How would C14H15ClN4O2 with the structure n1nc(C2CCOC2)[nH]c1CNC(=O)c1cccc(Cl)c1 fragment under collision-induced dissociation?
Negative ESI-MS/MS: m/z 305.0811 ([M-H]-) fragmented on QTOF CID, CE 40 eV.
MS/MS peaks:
strong (>30%): 154.0060 [C7H5ClNO-]
medium (5-30%): 168.0783 111.0007 [C6H4Cl-] 108.0551 [C5H6N3-]
